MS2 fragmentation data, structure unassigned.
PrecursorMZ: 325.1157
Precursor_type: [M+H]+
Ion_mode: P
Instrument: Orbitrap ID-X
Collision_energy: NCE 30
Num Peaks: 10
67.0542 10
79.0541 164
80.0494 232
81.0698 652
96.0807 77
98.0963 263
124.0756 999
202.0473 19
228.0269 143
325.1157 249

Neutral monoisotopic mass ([M+H]+): 325.1157 - 1.0073 = 324.1084 Da
Of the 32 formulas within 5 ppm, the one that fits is C16H15F3N2O2 (-0.4 ppm, RDBE 9).
Observed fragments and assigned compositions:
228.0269 C10H5F3NO2+, loss of C6H11N
124.0756 C7H10NO+, loss of C9H6F3NO
98.0963 C6H12N+, loss of C10H4F3NO2
96.0807 C6H10N+, loss of C10H6F3NO2
81.0698 C6H9+, loss of C10H7F3N2O2
80.0494 C5H6N+, loss of C11H10F3NO2
79.0541 C6H7+, loss of C10H9F3N2O2
Substructure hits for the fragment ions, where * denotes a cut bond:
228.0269 *C(=O)c1cc2ccc(OC(F)(F)F)cc2[nH]1
124.0756 *C(=O)N1CC2CCC1C2
98.0963 *N1CC2CCC1C2
96.0807 *N1CC2CCC1C2
Candidate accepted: O=C(c1cc2ccc(OC(F)(F)F)cc2[nH]1)N1CC2CCC1C2, C16H15F3N2O2.
